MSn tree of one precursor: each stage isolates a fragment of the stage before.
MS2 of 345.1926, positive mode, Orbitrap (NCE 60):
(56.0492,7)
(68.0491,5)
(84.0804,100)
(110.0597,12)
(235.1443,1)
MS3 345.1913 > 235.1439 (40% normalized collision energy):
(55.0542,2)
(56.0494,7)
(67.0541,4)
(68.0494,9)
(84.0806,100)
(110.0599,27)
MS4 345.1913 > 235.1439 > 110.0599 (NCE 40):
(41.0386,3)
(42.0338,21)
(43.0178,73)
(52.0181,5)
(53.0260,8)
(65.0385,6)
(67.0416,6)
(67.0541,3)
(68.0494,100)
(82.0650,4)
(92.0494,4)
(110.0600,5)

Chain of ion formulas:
C18H25N4O3+ -(C5H6N2O)-> C13H19N2O2+ -(C7H11NO)-> C6H8NO+
Question: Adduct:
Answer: [M+H]+
Question: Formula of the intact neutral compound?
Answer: C18H24N4O3
Question: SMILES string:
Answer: Cc1ccc(OC2CCCN(C(=O)CCc3c(C)noc3C)C2)nn1
